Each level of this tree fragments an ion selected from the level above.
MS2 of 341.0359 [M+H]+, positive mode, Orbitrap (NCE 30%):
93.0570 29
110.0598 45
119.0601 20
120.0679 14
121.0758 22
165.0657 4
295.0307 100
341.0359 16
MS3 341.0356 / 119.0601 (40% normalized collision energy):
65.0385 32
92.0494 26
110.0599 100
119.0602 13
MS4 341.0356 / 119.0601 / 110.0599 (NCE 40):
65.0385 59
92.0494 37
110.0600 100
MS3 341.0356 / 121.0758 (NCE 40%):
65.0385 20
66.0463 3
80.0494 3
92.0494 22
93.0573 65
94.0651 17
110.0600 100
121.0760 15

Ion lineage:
C14H14ClN2O4S+, minus C7H7ClO4S gives C7H7N2+
C14H14ClN2O4S+, minus C7H5ClO4S gives C7H9N2+
Formula	C14H13ClN2O4S
Smiles	O=C(O)CN(Cc1ccccn1)S(=O)(=O)c1cccc(Cl)c1
